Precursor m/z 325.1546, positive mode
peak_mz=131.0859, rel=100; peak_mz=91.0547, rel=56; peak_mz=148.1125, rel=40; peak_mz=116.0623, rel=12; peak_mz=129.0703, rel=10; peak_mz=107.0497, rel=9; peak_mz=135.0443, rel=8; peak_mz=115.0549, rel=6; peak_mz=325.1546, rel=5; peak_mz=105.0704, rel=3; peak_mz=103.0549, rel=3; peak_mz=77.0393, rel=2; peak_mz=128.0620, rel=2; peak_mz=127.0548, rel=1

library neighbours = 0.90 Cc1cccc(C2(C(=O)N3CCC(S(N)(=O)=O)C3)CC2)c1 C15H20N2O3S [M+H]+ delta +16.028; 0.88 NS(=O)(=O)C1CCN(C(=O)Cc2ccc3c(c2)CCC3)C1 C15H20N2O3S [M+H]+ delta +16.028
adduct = [M+H]+
neutral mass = 324.1474
formula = C19H20N2O3
fragments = 148.1125 C10H14N+; 131.0859 C10H11+; 91.0547 C7H7+
rdbe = 11
smiles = c1cc(CNC(=O)NCC2CC2c2ccccc2)ccc1C(=O)O
instrument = Bruker timsTOF Pro 2
collision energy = stepped 20/40/60 eV
ccs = 181.3
